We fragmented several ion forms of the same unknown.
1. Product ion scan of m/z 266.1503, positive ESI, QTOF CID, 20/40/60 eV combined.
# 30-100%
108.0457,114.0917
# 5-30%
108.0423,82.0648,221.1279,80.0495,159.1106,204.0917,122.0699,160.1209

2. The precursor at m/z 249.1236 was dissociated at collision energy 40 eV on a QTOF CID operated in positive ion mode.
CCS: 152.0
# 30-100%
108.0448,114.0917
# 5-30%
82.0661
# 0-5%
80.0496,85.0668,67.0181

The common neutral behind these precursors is 265.1430 from 266.1503 as [M+H]+, 265.1429 from 249.1236 as [M+H-NH3]+.
- Assigned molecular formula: C13H19N3O3
- Fragment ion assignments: from the [M+H]+ precursor, 221.1279 C12H17N2O2+; 114.0917 C6H12NO+; 108.0457 C6H6NO+; 82.0648 C5H8N+; 80.0495 C5H6N+
- Deduced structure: COCC1(C(N)=O)CCCN1C(=O)c1cc[nH]c1C
